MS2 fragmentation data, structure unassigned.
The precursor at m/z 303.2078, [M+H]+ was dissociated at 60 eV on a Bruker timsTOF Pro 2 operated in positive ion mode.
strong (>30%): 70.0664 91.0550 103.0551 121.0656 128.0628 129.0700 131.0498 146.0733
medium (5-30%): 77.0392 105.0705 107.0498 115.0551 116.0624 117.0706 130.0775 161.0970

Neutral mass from [M+H]+: 303.2078 - 1.0073 = 302.2005 Da.
Tolerance 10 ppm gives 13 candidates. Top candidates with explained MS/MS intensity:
C18H26N2O2 +3.6 ppm, 100%
C13H27ClN6 +6.5 ppm, 52%
C11H23FN8O +8.7 ppm, 69%
C23H26 -9.7 ppm, 48%
The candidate C18H26N2O2 wins on explained fragment intensity; error +3.6 ppm, RDBE 7.
Peak-by-peak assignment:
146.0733 C10H10O+, loss of C8H17N2O
131.0498 C9H7O+, loss of C9H20N2O
129.0700 C10H9+, loss of C8H18N2O2
128.0628 C10H8+, loss of C8H19N2O2
121.0656 C8H9O+, loss of C10H18N2O
115.0551 C9H7+, loss of C9H20N2O2
103.0551 C8H7+, loss of C10H20N2O2
91.0550 C7H7+, loss of C11H20N2O2; benzyl/tropylium
70.0664 C4H8N+, loss of C14H19NO2; pyrrolinium (proline/pyrrolidine immonium)
Result: N-cyclohexyl-2-(4-methoxyphenyl)pyrrolidine-1-carboxamide | C18H26N2O2 | COc1ccc(C2CCCN2C(=O)NC2CCCCC2)cc1
